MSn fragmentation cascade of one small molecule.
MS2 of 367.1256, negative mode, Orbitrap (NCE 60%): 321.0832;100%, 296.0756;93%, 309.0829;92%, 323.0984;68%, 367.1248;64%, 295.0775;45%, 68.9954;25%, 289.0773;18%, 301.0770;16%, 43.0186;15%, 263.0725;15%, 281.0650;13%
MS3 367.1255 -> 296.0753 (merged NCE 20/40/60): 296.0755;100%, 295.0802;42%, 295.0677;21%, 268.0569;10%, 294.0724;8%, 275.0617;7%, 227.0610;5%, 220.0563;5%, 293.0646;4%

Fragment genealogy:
C21H17F2N2O2- -(CH8FO2)-> C20H9FN2-
Adduct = [M-H]-
Formula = C21H18F2N2O2
Smiles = Oc1c(F)cc(-c2cnccc2-c2ccc(N3CCOCC3)cc2)cc1F
